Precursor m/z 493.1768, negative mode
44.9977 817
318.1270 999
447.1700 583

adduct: [M+HCOO]-
candidate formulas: C13H30ClFN8O4S (+0.6 ppm), C17H24F4N8S (+1.2 ppm), C21H28N4O5S (+1.2 ppm); 105 CHNOPSFCl formulas within 5 ppm
formula: C21H28N4O5S
smiles: COC(=O)C(C)NC(=O)N1CCCN(C2=NS(=O)(=O)C(c3ccc(C)cc3)=C2C)CC1
name: METHYL N-({4-[4-METHYL-5-(4-METHYLPHENYL)-1,1-DIOXIDO-3-ISOTHIAZOLYL]-1,4-DIAZEPAN-1-YL}CARBONYL)ALANINATE
instrument: Orbitrap ID-X
collision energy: NCE 15%
